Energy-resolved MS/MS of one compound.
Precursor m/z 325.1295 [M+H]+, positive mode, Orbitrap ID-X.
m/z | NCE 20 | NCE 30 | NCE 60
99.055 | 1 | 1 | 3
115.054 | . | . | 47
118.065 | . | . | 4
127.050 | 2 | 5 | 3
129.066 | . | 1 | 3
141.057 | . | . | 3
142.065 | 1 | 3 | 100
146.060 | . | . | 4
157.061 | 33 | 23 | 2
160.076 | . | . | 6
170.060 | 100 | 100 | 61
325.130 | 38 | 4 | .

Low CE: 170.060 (C11H8NO+) most intense. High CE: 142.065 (C10H8N+) most intense.
State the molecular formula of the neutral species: C17H16N4O3. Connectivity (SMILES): O=C(c1ccc(-n2cccc2)cc1)N1CC(N2C(=O)CNC2=O)C1.
